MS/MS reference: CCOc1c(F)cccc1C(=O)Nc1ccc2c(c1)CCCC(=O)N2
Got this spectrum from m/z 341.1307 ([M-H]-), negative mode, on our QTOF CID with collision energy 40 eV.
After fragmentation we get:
75.024 [25] / 91.019 [28] / 95.030 [101] / 111.026 [617] / 157.040 [51] / 159.057 [412] / 175.088 [426] / 183.056 [27] / 201.067 [608] / 311.084 [41] / 313.100 [1000]
